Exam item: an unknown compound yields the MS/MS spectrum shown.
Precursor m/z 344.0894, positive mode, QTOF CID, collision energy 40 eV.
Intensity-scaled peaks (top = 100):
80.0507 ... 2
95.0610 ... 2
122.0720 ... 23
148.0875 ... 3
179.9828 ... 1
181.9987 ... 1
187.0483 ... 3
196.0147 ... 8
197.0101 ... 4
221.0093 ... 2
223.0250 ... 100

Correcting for [M+H]+, the parent compound comes out at 344.0894 - 1.0073 = 343.0821 Da.
10 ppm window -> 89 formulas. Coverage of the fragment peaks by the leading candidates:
C14H18NO7P +0.1 ppm, 100%
C12H12F3N7S -1.7 ppm, 100%
C14H13ClF3N5 +2.8 ppm, 100%
C15H14N5O3P -3.8 ppm, 100%
Fragment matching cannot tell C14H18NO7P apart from C14H13ClF3N5; the correct formula is C14H13ClF3N5 (+2.8 ppm, RDBE 9).
Candidate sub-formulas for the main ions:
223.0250 C8H7ClF3N2+, loss of C6H7N3
197.0101 C6H5ClF3N2+, loss of C8H9N3
187.0483 C8H6F3N2+, loss of C6H8ClN3
122.0720 C6H8N3+, loss of C8H6ClF3N2
Give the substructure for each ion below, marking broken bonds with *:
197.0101 *N(*)c1ncc(C(F)(F)F)cc1Cl
Verdict: FC(F)(F)c1cnc(N2CCN(c3ncccn3)CC2)c(Cl)c1 (formula C14H13ClF3N5).
